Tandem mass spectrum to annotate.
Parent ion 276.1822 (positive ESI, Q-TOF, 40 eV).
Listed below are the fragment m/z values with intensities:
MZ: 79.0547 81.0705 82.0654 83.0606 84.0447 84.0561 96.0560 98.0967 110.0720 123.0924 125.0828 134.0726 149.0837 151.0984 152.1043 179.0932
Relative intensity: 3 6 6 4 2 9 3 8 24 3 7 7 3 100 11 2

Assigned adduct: [M+H]+. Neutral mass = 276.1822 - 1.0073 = 275.1749 Da.
Mass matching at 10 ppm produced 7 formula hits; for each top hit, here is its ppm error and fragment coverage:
C14H21N5O +1.1 ppm, 100%
C12H26N3O2P -4.9 ppm, 95%
C13H26ClN3O -5.5 ppm, 78%
C13H25NO5 +6.0 ppm, 84%
With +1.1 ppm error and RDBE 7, C14H21N5O fits the fragments better than the alternatives.
Fragment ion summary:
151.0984 C7H11N4+, loss of C7H11NO
134.0726 C7H8N3+, loss of C7H14N2O
125.0828 C5H9N4+, loss of C9H13NO
110.0720 C5H8N3+, loss of C9H14N2O
98.0967 C6H12N+, loss of C8H10N4O
84.0561 C3H6N3+, loss of C11H16N2O
82.0654 C5H8N+, loss of C9H14N4O
Annotated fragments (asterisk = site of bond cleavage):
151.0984 *C1Cn2c(C)nnc2CN1C
125.0828 *N(C)Cc1nnc(C)n1*
110.0720 *Cc1nnc(C)n1C*
98.0967 *N1CCC=C(C)C1
The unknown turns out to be 1-{3,7-dimethyl-5H,6H,7H,8H-[1,2,4]triazolo[4,3-a]pyrazine-6-carbonyl}-5-methyl-1,2,3,6-tetrahydropyridine; its formula is C14H21N5O and its SMILES is C1C(C(=O)N2CCC=C(C)C2)N(C)Cc2nnc(C)n21.
